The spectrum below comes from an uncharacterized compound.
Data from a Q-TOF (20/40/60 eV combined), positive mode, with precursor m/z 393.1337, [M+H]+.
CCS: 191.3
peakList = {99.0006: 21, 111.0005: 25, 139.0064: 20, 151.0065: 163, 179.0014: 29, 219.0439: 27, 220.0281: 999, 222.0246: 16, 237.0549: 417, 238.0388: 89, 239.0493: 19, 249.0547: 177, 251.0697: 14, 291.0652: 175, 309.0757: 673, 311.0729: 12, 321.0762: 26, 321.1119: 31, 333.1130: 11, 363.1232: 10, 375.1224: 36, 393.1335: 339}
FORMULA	C18H21ClN4O4
SMILES	Cc1nc(C(=O)N(CCC(=O)O)C2CCOCC2)nn1-c1ccccc1Cl
